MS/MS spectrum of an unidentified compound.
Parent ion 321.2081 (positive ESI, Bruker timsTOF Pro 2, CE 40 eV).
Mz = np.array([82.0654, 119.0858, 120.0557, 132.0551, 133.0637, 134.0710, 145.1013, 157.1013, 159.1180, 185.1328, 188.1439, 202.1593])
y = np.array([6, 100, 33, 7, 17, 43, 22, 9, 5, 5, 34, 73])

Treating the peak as [M+H]+ leaves a neutral of 321.2081 - 1.0073 = 320.2008 Da.
Candidate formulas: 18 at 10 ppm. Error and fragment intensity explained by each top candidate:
C17H25FN4O -1.3 ppm, 100%
C20H24N4 +2.3 ppm, 100%
C10H22F2N10 +3.5 ppm, 75%
C17H28N4S -8.3 ppm, 100%
Tie-break: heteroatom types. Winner C20H24N4 (+2.3 ppm, RDBE 11); runner-up C17H28N4S needs more element kinds.
Main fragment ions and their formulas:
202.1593 C14H20N+, loss of C6H5N3
188.1439 C13H18N+, loss of C7H7N3
145.1013 C11H13+, loss of C9H12N4
134.0710 C7H8N3+, loss of C13H17N
133.0637 C7H7N3+, loss of C13H18N
120.0557 C6H6N3+, loss of C14H19N
119.0858 C9H11+, loss of C11H14N4
Everything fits C1CCC(c2cccc(C)c2C)N(Cc2cnc3ncccn23)C1, a C20H24N4 molecule.
